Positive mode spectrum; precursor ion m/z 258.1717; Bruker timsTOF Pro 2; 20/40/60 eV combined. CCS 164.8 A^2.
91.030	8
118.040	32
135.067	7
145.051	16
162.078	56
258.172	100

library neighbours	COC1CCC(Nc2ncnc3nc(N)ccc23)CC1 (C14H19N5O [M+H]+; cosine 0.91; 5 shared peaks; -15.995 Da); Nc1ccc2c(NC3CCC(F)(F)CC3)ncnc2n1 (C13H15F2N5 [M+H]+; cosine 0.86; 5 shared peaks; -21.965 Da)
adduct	[M+H]+
formula	C14H19N5
fragments	162.078 C7H8N5+; 145.051 C7H5N4+
name	N4-(4-methylcyclohexyl)pyrido[2,3-d]pyrimidine-4,7-diamine
smiles	CC1CCC(Nc2ncnc3nc(N)ccc23)CC1
